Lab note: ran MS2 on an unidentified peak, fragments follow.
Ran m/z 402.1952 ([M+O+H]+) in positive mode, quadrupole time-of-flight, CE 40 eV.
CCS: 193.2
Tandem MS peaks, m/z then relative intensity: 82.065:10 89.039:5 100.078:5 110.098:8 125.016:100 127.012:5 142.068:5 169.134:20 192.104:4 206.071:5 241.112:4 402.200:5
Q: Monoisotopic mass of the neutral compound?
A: 385.1921
Q: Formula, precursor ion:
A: C22H29ClN3O2+
Q: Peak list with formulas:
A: 142.068 C10H8N+; 125.016 C7H6Cl+; 110.098 C7H12N+; 100.078 C5H10NO+; 89.039 C7H5+; 82.065 C5H8N+
Q: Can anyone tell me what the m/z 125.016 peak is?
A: C7H6Cl+
Q: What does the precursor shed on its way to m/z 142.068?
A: C12H21ClN2O2
Q: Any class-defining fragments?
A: 125.016 = chlorobenzyl
Q: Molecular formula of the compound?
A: C22H28ClN3O
Q: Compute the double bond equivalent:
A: 10
Q: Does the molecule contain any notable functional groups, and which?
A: secondary amine, tertiary amine, benzene ring, pyridine, piperidine, aryl chloride
Q: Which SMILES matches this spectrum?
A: Clc1ccc(CN2CCC(NC3CCCOC3c3ccncc3)CC2)cc1
